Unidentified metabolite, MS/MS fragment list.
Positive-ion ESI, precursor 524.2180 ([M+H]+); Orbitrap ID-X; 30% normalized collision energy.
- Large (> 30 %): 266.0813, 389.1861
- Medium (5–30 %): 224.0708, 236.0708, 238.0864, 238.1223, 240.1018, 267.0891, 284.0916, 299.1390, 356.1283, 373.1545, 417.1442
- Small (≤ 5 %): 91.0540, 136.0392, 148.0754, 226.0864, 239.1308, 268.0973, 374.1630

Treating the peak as [M+H]+ leaves a neutral of 524.2180 - 1.0073 = 523.2107 Da.
Candidates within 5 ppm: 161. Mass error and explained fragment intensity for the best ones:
C31H29N3O5 0.0 ppm, 100%
C22H31FN7O5P -0.2 ppm, 100%
C21H27F2N9O5 +0.8 ppm, 100%
Tie-break: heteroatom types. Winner C31H29N3O5 (0.0 ppm, RDBE 19); runner-up C21H27F2N9O5 needs more element kinds.
Fragment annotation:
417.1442 C24H21N2O5+, loss of C7H9N
389.1861 C24H25N2O3+, loss of C7H5NO2
299.1390 C17H19N2O3+, loss of C14H11NO2
284.0916 C16H14NO4+, loss of C15H16N2O
266.0813 C16H12NO3+, loss of C15H18N2O2
236.0708 C15H10NO2+, loss of C16H20N2O3
224.0708 C14H10NO2+, loss of C17H20N2O3
Give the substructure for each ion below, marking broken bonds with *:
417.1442 *C(=O)c1c(O)cccc1NC(*)c1ccc(OC)c(COc2ccc(NC(C)=O)cc2)c1
389.1861 *C(c1ccc(OC)c(COc2ccc(NC(C)=O)cc2)c1)N(*)Cc1ccccc1
299.1390 *NC(*)c1ccc(OC)c(COc2ccc(NC(C)=O)cc2)c1
236.0708 *c1ccc(*)c(COc2ccc(NC(C)=O)cc2)c1
Formula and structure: C31H29N3O5; COc1ccc(C2Nc3cccc(O)c3C(=O)N2Cc2ccccc2)cc1COc1ccc(NC(C)=O)cc1
Which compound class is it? Benzodiazines
